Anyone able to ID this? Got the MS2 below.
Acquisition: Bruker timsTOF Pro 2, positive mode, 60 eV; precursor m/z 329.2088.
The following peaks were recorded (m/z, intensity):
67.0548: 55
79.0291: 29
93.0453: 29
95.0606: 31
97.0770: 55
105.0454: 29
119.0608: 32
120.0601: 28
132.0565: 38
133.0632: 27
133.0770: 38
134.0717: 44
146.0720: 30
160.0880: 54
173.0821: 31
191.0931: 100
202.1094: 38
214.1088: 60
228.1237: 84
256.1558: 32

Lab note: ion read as [M+H]+, so M = 329.2088 - 1.0073 = 328.2015 Da.
The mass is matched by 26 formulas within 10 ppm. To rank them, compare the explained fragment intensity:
C17H24N6O +1.1 ppm, 97%
C17H29FN2OS +9.3 ppm, 97%
C16H28N2O5 +5.2 ppm, 68%
C15H29N4O2P -3.9 ppm, 51%
C14H25FN6O2 -2.4 ppm, 46%
Fragment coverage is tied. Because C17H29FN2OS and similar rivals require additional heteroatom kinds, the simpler C17H24N6O is chosen (+1.1 ppm; RDBE 9).
Diagnostic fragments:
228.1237 C12H14N5+, loss of C5H11NO
214.1088 C11H12N5+, loss of C6H13NO
191.0931 C9H11N4O+, loss of C8H14N2
160.0880 C9H10N3+, loss of C8H15N3O
134.0717 C7H8N3+, loss of C10H17N3O
97.0770 C5H9N2+, loss of C12H16N4O
67.0548 C5H7+, loss of C12H18N6O
Portions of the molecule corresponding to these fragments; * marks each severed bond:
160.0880 *c1ccc(N2CCCC(*)C2)nn1
97.0770 *n1nc(C)cc1C
Record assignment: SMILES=CCNC(=O)C1CCCN(c2ccc(-n3nc(C)cc3C)nn2)C1; formula=C17H24N6O
